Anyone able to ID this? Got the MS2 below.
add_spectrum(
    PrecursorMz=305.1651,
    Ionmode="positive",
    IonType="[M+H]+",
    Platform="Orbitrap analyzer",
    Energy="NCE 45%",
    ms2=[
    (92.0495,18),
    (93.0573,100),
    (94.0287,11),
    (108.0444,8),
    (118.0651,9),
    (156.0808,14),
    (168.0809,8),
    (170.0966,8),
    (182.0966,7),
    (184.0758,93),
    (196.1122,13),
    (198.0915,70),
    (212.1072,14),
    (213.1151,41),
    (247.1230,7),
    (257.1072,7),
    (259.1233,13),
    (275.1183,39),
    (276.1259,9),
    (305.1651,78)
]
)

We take [M+H]+, so the intact neutral weighs 305.1651 - 1.0073 = 304.1578 Da.
Tolerance 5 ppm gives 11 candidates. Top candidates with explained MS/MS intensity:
C12H22ClFN6 -0.1 ppm, 83%
C20H20N2O +0.9 ppm, 98%
C7H19F3N8O2 -1.6 ppm, 90%
C10H18F2N8O +2.2 ppm, 98%
C17H21FN2O2 -2.9 ppm, 84%
Rather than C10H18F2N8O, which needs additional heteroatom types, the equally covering C20H20N2O is selected (+0.9 ppm, RDBE 12).
Assign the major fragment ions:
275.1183 C18H15N2O+, loss of C2H6
213.1151 C14H15NO+, loss of C6H6N
212.1072 C14H14NO+, loss of C6H7N
198.0915 C13H12NO+, loss of C7H9N
184.0758 C12H10NO+, loss of C8H11N
Annotation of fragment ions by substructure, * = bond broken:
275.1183 *C1CC(=Cc2cccnc2)C(=O)C(=Cc2cccnc2)C1
All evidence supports C20H20N2O with the connectivity CCC1CC(=Cc2cccnc2)C(=O)C(=Cc2cccnc2)C1.
What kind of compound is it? Organoheterocyclic compounds / Pyridines and derivatives
